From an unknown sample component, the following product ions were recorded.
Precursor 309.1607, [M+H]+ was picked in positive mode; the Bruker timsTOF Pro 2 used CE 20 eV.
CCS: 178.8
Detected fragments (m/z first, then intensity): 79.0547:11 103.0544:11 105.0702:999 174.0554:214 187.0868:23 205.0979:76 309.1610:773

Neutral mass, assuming [M+H]+: 309.1607 - 1.0073 = 308.1534 Da.
Of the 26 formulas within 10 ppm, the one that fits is C19H20N2O2 (+3.1 ppm, RDBE 11).
Main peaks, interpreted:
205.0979 C11H13N2O2+, loss of C8H8
174.0554 C10H8NO2+, loss of C9H13N
105.0702 C8H9+, loss of C11H12N2O2
Rough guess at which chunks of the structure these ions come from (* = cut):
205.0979 *N(C)C(=O)c1ccc2c(c1)CCC(=O)N2
174.0554 *C(=O)c1ccc2c(c1)CCC(=O)N2
105.0702 *Cc1ccc(C)cc1
The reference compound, Cc1ccc(CN(C)C(=O)c2ccc3c(c2)CCC(=O)N3)cc1, has the formula C19H20N2O2.
